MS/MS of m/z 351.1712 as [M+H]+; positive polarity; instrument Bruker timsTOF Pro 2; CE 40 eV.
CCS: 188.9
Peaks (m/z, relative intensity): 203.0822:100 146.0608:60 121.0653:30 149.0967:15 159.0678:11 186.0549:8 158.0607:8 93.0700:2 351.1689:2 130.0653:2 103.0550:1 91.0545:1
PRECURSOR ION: C21H23N2O3+
FRAGMENTS: 203.0822 C11H11N2O2+; 146.0608 C9H8NO+; 121.0653 C8H9O+
FORMULA: C21H22N2O3
RDBE: 12
SMILES: CCOc1ccc(C(C)NC(=O)Cn2ccc(=O)c3ccccc32)cc1
